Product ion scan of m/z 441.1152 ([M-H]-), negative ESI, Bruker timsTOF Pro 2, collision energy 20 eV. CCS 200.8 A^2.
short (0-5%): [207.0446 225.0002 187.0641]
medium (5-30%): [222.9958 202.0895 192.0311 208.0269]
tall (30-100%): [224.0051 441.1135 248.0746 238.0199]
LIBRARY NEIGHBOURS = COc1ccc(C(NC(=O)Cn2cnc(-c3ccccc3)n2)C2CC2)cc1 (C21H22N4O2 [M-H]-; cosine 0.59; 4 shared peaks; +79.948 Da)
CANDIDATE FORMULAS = C24H20F2O6 (-0.7 ppm), C22H23ClN4O2S (-1.2 ppm), C14H20FN10O2PS (+2.6 ppm), C18H18F4N6OS (+5.8 ppm); 306 CHNOPSFCl formulas within 10 ppm
FORMULA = C22H23ClN4O2S
FRAGMENTS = 248.0746 C13H14NO2S-, 238.0199 C10H9ClN3S-, 224.0051 C9H7ClN3S-
SMILES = COc1ccc(C(NC(=O)CSc2nnc(-c3ccc(Cl)cc3)n2C)C2CC2)cc1
